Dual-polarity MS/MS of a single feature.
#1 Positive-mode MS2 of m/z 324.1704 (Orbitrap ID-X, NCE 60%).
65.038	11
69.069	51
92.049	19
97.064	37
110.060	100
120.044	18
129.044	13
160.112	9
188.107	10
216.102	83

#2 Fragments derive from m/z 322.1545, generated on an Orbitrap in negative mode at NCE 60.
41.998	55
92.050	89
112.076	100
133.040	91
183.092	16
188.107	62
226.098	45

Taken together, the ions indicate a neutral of 323.1631 from 324.1704 as [M+H]+, 323.1618 from 322.1545 as [M-H]-.
{"formula": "C19H21N3O2", "fragments": "from the [M-H]- precursor, 188.107 C12H14NO-; 133.040 C7H5N2O-; 112.076 C6H10NO-; 92.050 C6H6N-; 41.998 CNO-", "smiles": "Cc1ccnc(NC(=O)c2cccc(NC(=O)C3CCCC3)c2)c1"}
